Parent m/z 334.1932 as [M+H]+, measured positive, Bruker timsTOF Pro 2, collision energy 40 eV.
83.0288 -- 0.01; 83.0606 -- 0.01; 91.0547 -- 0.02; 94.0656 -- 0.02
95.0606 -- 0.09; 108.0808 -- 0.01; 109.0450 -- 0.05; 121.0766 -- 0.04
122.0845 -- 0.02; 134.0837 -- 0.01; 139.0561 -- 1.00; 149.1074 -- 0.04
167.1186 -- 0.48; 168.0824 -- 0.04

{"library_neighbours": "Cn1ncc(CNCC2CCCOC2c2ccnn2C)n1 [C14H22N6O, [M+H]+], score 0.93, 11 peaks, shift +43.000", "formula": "C18H24FN3O2", "smiles": "COc1ccc(F)c(CNCC2CCCOC2c2cnn(C)c2)c1"}
